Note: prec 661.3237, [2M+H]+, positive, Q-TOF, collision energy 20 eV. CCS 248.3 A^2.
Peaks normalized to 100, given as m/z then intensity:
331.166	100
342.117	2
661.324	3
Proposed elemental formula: C18H22N2O4
Assigned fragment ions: 331.166 C18H23N2O4+
